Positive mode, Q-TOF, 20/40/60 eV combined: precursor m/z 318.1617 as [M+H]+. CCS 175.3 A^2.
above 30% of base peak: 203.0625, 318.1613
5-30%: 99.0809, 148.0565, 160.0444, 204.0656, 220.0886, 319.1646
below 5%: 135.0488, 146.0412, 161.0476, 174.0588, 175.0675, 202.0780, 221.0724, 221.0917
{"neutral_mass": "317.1540", "precursor_ion": "C17H21FN3O2+", "fragments": "220.0886 C11H11FN3O+; 203.0625 C11H8FN2O+; 202.0780 C11H9FN3+; 160.0444 C9H5FN2+; 99.0809 C6H11O+", "formula": "C17H20FN3O2", "rdbe": "9", "groups": "amide; benzene ring; pyrazole; aryl fluoride", "smiles": "CCC1(NC(=O)c2ccn(-c3ccc(F)cc3C)n2)CCOC1", "name": "N-(3-ethyloxolan-3-yl)-1-(4-fluoro-2-methylphenyl)-1H-pyrazole-3-carboxamide"}
